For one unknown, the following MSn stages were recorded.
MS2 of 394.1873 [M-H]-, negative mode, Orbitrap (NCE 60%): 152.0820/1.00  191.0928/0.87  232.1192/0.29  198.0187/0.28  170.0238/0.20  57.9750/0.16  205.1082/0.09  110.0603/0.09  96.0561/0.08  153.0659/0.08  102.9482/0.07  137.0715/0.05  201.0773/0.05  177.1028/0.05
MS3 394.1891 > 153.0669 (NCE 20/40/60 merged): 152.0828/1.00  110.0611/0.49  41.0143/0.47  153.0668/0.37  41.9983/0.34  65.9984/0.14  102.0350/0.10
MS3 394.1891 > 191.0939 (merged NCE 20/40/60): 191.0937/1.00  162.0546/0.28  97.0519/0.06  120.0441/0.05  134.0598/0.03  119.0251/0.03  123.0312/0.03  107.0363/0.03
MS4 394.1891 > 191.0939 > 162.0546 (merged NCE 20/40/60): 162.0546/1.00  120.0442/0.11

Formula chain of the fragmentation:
C21H24N5O3- -(C12H13NO2)-> C9H11N4O- -(C2H5)-> C7H6N4O-
1. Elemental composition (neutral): C21H25N5O3
2. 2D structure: CCCc1cc(=O)nc(-n2nc(C)cc2NC(=O)CCc2ccc(OC)cc2)[nH]1
